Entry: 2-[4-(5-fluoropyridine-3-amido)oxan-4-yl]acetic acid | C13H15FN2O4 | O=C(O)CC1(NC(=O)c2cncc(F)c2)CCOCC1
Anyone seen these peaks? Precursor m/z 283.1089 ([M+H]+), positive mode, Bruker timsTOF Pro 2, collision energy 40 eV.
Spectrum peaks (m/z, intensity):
141.0464|1000,98.0404|478,124.0198|86,96.0248|79,
205.0775|25,176.0512|22,193.0774|22,223.0881|21,
167.0259|20
